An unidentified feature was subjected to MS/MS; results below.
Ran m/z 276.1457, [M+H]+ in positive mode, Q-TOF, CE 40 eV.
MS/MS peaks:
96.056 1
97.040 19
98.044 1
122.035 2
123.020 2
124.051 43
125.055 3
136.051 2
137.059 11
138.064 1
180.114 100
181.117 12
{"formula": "C13H17N5O2", "smiles": "CC(C)Cc1cc(NC(=O)c2ccc(=O)[nH]n2)n(C)n1", "name": "N-[1-methyl-3-(2-methylpropyl)-1H-pyrazol-5-yl]-6-oxo-1,6-dihydropyridazine-3-carboxamide"}
